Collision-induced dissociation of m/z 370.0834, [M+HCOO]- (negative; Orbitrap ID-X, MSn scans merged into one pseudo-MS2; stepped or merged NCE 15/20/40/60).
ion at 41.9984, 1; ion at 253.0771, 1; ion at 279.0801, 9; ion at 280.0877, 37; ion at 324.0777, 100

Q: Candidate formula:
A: C20H11N3O2
Q: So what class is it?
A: Indoles and derivatives
Q: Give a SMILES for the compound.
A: O=C1NC(=O)c2c1c1c3ccccc3[nH]c1c1[nH]c3ccccc3c21
Q: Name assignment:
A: arcyriaflavin a
